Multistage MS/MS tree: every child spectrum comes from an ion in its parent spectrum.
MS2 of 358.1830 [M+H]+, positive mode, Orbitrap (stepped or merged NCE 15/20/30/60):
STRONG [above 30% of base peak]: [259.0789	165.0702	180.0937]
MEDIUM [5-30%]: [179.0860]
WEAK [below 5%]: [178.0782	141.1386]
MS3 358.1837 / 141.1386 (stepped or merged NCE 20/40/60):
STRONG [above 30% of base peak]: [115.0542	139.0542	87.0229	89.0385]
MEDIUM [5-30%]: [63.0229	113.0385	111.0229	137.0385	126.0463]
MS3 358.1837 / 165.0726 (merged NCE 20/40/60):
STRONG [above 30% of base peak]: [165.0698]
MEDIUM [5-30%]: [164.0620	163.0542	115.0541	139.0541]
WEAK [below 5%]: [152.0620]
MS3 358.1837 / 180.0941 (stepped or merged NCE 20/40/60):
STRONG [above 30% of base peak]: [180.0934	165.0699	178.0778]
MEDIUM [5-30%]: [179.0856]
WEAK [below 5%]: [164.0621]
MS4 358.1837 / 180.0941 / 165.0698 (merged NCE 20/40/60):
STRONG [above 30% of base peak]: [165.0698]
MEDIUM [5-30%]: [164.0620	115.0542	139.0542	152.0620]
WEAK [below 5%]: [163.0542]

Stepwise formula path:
C21H28NO2S+, minus C7H16NO2S gives C14H12+, minus CH3 gives C13H9+
What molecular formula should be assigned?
C21H27NO2S
Structural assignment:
Cc1ccc(C(NC2CCCCC2)c2cccc(S(C)(=O)=O)c2)cc1
